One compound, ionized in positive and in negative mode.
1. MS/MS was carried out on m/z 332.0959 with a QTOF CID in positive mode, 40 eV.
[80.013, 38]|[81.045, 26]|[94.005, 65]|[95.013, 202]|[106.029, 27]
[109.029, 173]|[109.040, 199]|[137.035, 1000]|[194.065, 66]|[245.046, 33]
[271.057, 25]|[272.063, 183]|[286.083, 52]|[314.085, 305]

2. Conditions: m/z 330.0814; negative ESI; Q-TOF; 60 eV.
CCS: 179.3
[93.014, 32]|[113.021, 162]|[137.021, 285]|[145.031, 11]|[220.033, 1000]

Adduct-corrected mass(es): 331.0886 from 332.0959 as [M+H]+, 331.0887 from 330.0814 as [M-H]-.
Formula	C15H11F2N5O2
Fragments	from the [M-H]- precursor, 220.033 C10H4F2N3O-, 113.021 C6H3F2-, 93.014 C6H2F-
Smiles	Cn1nc(C(=O)Nc2cc(-c3c(F)cccc3F)[nH]n2)ccc1=O
